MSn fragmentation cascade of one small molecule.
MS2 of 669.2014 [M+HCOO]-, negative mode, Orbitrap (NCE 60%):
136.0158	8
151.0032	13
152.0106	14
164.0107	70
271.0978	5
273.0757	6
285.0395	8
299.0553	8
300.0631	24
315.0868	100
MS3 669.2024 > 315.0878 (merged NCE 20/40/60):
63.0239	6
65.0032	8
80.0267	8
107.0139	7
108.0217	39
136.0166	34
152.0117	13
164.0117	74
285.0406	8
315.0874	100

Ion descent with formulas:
C30H37O17- -(C13H22O11)-> C17H15O6-
- Molecular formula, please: C29H36O15
- Any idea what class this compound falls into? Phenylpropanoids and polyketides / Flavonoids
- Canonical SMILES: COc1ccc(C2CC(=O)c3c(O)cc(OC4OC(COC5OC(C)C(O)C(O)C5O)C(O)C(O)C4O)cc3O2)cc1OC
- Name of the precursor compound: Methyl hesperidin
